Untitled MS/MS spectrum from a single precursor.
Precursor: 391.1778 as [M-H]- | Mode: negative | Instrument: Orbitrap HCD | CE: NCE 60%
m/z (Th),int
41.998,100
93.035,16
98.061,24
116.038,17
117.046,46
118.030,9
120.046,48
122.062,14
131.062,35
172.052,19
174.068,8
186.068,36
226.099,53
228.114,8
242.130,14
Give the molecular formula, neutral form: C22H24N4O3. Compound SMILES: COc1ccccc1CNC(=O)C1CCCN(C(=O)c2ccc3[nH]ncc3c2)C1.
